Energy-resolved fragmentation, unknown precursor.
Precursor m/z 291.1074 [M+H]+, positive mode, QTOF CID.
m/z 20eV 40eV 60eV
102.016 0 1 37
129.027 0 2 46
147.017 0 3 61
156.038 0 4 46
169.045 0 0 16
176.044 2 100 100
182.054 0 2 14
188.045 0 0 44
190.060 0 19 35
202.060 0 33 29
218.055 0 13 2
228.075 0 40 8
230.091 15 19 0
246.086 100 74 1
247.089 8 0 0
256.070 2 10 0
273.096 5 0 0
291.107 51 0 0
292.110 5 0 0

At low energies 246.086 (C10H11F3N3O+) dominates the spectrum; 176.044 (C6H5F3N3+) does so at high energies.
- Formula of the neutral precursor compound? C11H13F3N4O2
- Report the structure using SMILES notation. NC(=O)C1(O)CCCN(c2nccc(C(F)(F)F)n2)C1
